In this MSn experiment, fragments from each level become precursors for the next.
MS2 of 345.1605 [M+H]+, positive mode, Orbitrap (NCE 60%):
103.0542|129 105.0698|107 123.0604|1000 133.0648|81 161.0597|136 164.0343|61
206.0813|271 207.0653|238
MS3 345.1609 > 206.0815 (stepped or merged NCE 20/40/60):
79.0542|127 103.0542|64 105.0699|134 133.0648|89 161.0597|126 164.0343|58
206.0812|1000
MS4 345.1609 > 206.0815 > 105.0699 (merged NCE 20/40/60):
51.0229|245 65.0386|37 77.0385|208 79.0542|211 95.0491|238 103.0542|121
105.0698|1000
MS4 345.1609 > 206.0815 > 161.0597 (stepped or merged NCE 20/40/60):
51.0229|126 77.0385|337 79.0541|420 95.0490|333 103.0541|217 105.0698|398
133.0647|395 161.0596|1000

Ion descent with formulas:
C19H22FN2O3+ -(C8H10FN)-> C11H12NO3+ -(C3H3NO3)-> C8H9+
C19H22FN2O3+ -(C8H10FN)-> C11H12NO3+ -(CH3NO)-> C10H9O2+
- Which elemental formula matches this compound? C19H21FN2O3
- Resolved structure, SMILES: Cc1ccc(CNC(=O)c2coc3c2C(=O)NCC(C)(C)C3)cc1F
